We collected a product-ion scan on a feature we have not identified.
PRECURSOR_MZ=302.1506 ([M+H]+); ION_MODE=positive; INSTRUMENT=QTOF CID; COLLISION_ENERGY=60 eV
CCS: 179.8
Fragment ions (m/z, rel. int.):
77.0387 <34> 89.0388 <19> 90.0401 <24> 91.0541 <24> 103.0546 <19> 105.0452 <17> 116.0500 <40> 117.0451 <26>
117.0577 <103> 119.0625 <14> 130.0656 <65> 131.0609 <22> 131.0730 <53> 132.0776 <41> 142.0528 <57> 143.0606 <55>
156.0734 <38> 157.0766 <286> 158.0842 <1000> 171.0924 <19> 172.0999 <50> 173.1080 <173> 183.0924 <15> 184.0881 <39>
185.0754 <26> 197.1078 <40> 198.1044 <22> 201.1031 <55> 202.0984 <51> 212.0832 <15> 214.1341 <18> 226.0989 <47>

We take [M+H]+, so the intact neutral weighs 302.1506 - 1.0073 = 301.1433 Da.
Formula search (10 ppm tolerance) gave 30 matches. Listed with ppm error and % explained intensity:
C16H19N3O3 +2.3 ppm, 88%
C14H16FN7 -6.0 ppm, 85%
C9H16FN9O2 +7.4 ppm, 90%
C11H17F2N7O -9.8 ppm, 75%
C9H16FN9O2 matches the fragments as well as C16H19N3O3; still, the formula is C16H19N3O3 (+2.3 ppm, RDBE 9).
Given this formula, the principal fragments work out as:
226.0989 C13H12N3O+, loss of C3H8O2
202.0984 C11H12N3O+, loss of C5H8O2
184.0881 C11H10N3+, loss of C5H10O3
158.0842 C10H10N2+, loss of C6H10NO3
157.0766 C10H9N2+, loss of C6H11NO3
143.0606 C9H7N2+, loss of C7H13NO3
142.0528 C9H6N2+, loss of C7H14NO3
The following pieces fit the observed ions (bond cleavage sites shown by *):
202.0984 *NC(=O)c1ccc2nc(C)c(C)nc2c1
158.0842 *c1ccc2nc(C)c(C)nc2c1
157.0766 *c1ccc2nc(C)c(C)nc2c1
Correct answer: COC(=O)C(C)(C)NC(=O)c1ccc2nc(C)c(C)nc2c1 with formula C16H19N3O3
